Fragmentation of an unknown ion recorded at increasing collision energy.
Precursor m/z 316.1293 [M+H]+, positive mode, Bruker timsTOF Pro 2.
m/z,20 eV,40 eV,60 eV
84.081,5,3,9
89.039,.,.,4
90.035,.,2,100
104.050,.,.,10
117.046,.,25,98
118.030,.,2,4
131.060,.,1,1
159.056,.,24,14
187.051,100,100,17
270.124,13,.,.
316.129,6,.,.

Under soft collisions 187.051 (C10H7N2O2+) leads; under hard collisions 90.035 (C6H4N+) leads.
Question: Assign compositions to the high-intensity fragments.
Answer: 270.124 C15H16N3O2+; 187.051 C10H7N2O2+; 159.056 C9H7N2O+; 117.046 C7H5N2+; 104.050 C7H6N+; 90.035 C6H4N+
Question: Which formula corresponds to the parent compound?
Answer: C16H17N3O4
Question: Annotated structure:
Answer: Cc1nc(-c2cccc(C(=O)N3CCCCC3C(=O)O)c2)no1
Question: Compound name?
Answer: (2R)-1-[3-(5-methyl-1,2,4-oxadiazol-3-yl)benzoyl]piperidine-2-carboxylic acid
